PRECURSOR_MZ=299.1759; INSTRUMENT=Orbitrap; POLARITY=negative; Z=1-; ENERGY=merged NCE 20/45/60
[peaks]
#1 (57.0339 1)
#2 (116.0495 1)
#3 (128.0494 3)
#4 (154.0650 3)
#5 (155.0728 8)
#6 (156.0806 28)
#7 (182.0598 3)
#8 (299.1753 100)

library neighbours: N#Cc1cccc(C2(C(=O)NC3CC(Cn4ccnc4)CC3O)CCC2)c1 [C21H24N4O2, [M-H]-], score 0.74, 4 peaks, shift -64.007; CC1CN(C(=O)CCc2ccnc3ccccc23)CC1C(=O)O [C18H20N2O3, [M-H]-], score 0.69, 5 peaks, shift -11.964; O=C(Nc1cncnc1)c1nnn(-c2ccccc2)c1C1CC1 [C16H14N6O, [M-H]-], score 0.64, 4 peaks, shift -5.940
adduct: [M-H]-
formula: C18H24N2O2
fragments: 156.0806 C11H10N-, 155.0728 C11H9N-
rdbe: 8
smiles: CC(C)OCCCN1C(=O)CCC1c1c[nH]c2ccccc12
